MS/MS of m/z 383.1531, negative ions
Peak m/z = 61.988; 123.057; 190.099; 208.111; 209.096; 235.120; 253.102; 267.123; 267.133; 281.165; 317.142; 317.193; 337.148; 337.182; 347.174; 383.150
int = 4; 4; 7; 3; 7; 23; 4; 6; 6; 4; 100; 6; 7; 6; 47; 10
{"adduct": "[M+HCOO]-", "formula": "C16H20F2N4O2", "smiles": "Cc1cccn2cc(CNC(=O)C3COCCN3CC(F)F)nc12", "instrument": "Bruker timsTOF Pro 2", "collision_energy": "stepped 20/40/60 eV", "ccs": "190.8"}
